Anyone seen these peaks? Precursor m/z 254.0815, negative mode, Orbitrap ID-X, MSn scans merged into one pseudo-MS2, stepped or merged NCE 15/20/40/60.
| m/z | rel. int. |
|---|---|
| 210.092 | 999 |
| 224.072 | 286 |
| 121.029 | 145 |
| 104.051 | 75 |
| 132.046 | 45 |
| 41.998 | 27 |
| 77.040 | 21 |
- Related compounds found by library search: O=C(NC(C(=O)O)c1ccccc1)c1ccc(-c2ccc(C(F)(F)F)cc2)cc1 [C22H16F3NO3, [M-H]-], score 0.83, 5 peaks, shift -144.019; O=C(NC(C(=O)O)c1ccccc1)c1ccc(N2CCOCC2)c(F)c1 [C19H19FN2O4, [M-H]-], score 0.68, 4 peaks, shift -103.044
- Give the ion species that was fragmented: [M-H]-
- State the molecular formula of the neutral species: C15H13NO3
- Write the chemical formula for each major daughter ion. 210.092 C14H12NO-, 132.046 C8H6NO-, 104.051 C7H6N-
- What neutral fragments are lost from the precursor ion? CO2 (carbon dioxide) to 210.092
- Molecule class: Benzene and substituted derivatives / Benzoic acids and derivatives
- Predicted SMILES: O=C(NC(C(=O)O)c1ccccc1)c1ccccc1
